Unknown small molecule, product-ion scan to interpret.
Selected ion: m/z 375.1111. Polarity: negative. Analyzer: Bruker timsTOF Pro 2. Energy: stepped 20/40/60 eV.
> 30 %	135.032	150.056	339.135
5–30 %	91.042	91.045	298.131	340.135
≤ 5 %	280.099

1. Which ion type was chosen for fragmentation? [M+Cl]-
2. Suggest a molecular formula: C19H20N2O4
3. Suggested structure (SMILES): C(=O)(OC)c1ccc(NC(=O)CC(NC(C)=O)c2ccccc2)cc1
